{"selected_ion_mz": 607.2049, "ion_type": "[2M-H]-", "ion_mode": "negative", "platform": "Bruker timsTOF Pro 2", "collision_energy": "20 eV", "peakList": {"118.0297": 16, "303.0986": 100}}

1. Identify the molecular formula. C15H16N2O5
2. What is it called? 2-{4-[2-(4-cyanophenoxy)acetyl]morpholin-3-yl}acetic acid
3. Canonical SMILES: N#Cc1ccc(OCC(=O)N2CCOCC2CC(=O)O)cc1
